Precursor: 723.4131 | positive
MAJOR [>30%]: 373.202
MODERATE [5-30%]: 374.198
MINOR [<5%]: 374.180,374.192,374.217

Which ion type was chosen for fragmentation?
[2M+Na]+
Formula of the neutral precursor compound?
C18H27FN4O2
State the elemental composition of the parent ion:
C36H54F2N8NaO4+
Instrument:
Bruker timsTOF Pro 2
CE:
20 eV
Collision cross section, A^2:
253.2
